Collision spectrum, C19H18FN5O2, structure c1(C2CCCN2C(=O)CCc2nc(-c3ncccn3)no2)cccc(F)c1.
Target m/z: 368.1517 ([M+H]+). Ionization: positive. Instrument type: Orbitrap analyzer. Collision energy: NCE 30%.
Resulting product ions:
m/z,Intensity,Annotation
368.1512,0.08,C19H19FN5O2+
203.0562,0.68,C9H7N4O2+
175.0614,0.41,C8H7N4O+
166.1026,0.10,C10H13FN+
149.0760,0.59,C10H10F+
121.0508,1.00,C5H5N4+
